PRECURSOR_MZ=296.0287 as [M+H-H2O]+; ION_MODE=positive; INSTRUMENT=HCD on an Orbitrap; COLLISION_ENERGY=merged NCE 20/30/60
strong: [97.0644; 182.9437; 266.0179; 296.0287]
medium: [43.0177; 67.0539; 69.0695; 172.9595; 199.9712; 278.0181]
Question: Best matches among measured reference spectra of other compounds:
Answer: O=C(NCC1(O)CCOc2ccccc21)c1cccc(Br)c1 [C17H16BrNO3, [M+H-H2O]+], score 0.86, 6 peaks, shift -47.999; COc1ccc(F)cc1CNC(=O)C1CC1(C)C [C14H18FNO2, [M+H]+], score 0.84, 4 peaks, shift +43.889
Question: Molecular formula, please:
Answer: C13H16BrNO3
Question: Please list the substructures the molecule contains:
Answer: amide, alcohol, benzene ring, aryl bromide
Question: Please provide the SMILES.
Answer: O=C(NCC1(O)CCOCC1)c1cccc(Br)c1
